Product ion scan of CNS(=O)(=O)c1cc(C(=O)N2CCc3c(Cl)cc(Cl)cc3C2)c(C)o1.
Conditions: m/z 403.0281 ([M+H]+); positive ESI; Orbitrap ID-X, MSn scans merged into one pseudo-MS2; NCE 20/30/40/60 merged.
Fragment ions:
[43.018,21] | [55.018,47] | [68.049,11] | [97.028,14] | [109.028,16] | [184.992,11] | [202.017,100] | [403.028,20]
